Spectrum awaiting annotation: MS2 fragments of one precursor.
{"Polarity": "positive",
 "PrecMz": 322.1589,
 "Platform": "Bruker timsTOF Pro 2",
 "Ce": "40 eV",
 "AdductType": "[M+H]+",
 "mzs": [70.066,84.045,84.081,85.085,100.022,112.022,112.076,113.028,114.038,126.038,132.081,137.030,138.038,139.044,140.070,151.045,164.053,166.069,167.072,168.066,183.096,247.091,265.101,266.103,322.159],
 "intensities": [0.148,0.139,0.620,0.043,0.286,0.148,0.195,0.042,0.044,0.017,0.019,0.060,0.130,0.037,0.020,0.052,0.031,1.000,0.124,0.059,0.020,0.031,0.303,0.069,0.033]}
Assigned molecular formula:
C16H23N3O2S
Rings/DBs:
7
Identify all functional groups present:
amide, lactam, piperidine, thiazole
Elucidated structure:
CCN1CC(C(=O)N2CCCCC2c2nc(C)cs2)CC1=O
